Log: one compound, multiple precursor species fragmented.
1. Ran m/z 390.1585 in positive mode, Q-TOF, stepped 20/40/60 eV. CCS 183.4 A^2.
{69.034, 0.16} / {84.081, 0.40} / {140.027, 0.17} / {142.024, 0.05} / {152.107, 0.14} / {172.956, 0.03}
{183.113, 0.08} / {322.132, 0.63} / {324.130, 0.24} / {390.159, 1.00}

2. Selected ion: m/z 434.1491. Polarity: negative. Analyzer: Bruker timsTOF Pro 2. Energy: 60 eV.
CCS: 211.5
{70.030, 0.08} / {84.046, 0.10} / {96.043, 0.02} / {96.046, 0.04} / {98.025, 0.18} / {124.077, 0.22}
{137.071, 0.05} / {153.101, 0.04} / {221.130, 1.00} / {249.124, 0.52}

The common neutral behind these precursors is 389.1512 from 390.1585 as [M+H]+; 389.1509 from 434.1491 as [M+HCOO]-.
Elemental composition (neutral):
C20H24ClN3O3
For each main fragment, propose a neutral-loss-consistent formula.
from the [M+HCOO]- precursor, 249.124 C13H17N2O3-; 221.130 C12H17N2O2-; 124.077 C7H10NO-; 98.025 C4H4NO2-; 84.046 C4H6NO-
Deduced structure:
O=C(NC1CCN(C(=O)C2CC2)CC1)C1CC(=O)N(c2cccc(Cl)c2)C1
Molecule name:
1-(3-chlorophenyl)-N-(1-cyclopropanecarbonylpiperidin-4-yl)-5-oxopyrrolidine-3-carboxamide
